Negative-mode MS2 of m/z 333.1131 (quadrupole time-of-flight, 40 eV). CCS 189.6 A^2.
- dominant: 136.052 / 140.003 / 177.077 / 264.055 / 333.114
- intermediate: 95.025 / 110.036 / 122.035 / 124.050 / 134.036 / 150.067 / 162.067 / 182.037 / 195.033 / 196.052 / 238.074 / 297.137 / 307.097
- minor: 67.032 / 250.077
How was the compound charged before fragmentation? [M-H]-. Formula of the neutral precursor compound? C16H19ClN4O2. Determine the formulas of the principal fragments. 195.033 C9H8ClN2O-; 177.077 C8H9N4O-; 162.067 C8H8N3O-; 136.052 C6H6N3O-; 134.036 C6H4N3O-. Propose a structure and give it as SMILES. COc1ccnc(N2CCN(Cc3cc(O)cc(Cl)c3)CC2)n1. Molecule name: 3-chloro-5-{[4-(4-methoxypyrimidin-2-yl)piperazin-1-yl]methyl}phenol.
